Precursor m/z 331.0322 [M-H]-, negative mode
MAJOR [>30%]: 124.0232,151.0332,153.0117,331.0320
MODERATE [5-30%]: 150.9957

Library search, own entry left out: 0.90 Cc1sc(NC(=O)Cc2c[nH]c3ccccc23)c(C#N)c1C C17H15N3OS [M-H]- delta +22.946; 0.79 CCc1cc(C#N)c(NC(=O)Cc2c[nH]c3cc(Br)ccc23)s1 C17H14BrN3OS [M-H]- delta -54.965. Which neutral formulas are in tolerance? C13H14ClFN2O3S (-0.9 ppm), C10H8F3N6O2P (-1.1 ppm), C16H13ClN2O2S (+2.6 ppm), C12H9N6O4P (-8.5 ppm); 112 CHNOPSFCl formulas within 10 ppm. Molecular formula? C16H13ClN2O2S. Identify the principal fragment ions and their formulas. 153.0117 C8H6ClO-, 151.0332 C7H7N2S-, 124.0232 C6H6NS-. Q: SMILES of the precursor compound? Cc1sc(NC(=O)C2Cc3cc(Cl)ccc3O2)c(C#N)c1C. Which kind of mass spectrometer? Bruker timsTOF Pro 2. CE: stepped 20/40/60 eV. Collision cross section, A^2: 182.1.
